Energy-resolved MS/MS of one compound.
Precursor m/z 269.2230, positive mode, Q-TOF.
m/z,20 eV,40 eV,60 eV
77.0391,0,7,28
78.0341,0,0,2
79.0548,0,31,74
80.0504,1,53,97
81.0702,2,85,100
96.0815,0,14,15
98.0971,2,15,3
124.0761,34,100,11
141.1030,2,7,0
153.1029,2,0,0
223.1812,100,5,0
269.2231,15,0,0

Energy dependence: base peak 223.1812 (C13H23N2O+) at low CE -> 81.0702 (C6H9+) at high CE.
ADDUCT	[M+H]+
FRAGMENTS	223.1812 C13H23N2O+; 124.0761 C7H10NO+; 98.0971 C6H12N+; 96.0815 C6H10N+; 81.0702 C6H9+; 80.0504 C5H6N+; 79.0548 C6H7+; 77.0391 C6H5+
FORMULA	C15H28N2O2
SMILES	CCOC(CCNC(=O)N1CC2CCC1C2)C(C)C
